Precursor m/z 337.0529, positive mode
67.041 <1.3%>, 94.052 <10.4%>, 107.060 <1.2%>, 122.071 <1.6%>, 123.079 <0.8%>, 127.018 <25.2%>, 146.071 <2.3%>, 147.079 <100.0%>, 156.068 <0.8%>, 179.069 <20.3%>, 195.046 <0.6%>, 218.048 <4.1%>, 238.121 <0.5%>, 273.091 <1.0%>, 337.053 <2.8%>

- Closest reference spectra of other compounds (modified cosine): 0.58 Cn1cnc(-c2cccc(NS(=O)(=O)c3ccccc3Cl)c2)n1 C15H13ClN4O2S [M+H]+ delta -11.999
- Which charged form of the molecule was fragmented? [M+H]+
- From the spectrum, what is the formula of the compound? C14H13ClN4O2S
- What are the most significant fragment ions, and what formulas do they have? 147.079 C8H9N3+
- SMILES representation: CCc1nnc2ccc(S(=O)(=O)Nc3ccc(Cl)cc3)cn12
- MS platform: Orbitrap ID-X
- Energy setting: NCE 45
